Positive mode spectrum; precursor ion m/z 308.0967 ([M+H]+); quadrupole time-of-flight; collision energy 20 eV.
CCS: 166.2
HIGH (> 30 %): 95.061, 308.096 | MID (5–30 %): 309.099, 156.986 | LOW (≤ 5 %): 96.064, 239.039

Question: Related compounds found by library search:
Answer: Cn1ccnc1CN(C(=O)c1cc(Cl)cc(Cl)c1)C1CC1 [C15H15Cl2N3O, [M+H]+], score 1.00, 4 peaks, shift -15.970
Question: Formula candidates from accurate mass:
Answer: C11H16F2N3O3P (-1.0 ppm), C15H15ClFN3O (+2.1 ppm), C14H15FN3O2P (+2.7 ppm), C7H19ClFN5O3S (+4.3 ppm), C9H18N5O3PS (+8.6 ppm); 47 CHNOPSFCl formulas within 10 ppm
Question: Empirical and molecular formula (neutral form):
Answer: C15H15ClFN3O
Question: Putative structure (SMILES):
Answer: Cn1ccnc1CN(C(=O)c1ccc(Cl)cc1F)C1CC1
